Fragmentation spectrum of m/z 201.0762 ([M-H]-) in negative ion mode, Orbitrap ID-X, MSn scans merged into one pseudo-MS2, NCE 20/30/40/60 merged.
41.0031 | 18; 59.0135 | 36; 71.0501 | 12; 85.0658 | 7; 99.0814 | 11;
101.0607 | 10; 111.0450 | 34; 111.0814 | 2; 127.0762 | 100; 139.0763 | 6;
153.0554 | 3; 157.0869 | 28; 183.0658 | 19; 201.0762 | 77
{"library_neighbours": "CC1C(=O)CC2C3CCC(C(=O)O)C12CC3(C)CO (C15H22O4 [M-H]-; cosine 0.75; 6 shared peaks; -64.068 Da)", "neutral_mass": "202.0841", "formula": "C9H14O5", "fragments": "183.0658 C9H11O4-; 157.0869 C8H13O3-; 127.0762 C7H11O2-; 111.0450 C6H7O2-; 59.0135 C2H3O2-", "diagnostic_ions": "59.0135 = acetate or sugar cross-ring ion", "smiles": "CCC(C)(O)C1(C(=O)O)COC(=O)C1"}
